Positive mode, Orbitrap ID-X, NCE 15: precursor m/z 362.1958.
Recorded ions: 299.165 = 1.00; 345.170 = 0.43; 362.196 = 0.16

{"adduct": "[M+NH4]+", "formula": "C20H24O5", "groups": "lactone, furan", "name": "Isochiliolide lactone", "smiles": "CC1CCC2(C)C3(C)CCC2(OC3=O)C12CC(c1ccoc1)OC2=O"}
